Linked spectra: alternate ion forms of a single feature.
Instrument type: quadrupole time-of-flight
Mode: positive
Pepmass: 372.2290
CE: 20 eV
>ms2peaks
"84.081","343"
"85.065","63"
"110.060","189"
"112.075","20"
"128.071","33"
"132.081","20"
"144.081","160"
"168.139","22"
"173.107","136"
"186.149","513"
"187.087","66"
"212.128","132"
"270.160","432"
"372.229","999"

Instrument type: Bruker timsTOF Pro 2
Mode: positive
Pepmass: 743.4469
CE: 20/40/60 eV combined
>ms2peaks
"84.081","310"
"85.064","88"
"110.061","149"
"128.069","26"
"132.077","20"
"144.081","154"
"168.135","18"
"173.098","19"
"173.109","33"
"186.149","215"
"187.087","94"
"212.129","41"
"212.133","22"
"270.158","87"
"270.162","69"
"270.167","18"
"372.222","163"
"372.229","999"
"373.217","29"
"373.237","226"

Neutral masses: 371.2217 from 372.2290 as [M+H]+, 371.2198 from 743.4469 as [2M+H]+.
Elemental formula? C21H29N3O3
Fragmentation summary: from the [M+H]+ precursor, 270.160 C16H20N3O+; 186.149 C10H20NO2+; 144.081 C10H10N+; 110.060 C6H8NO+; 84.081 C5H10N+
Structure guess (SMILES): O=C(NCCc1c[nH]c2ccccc12)N1CCC(OCC2CCCO2)CC1
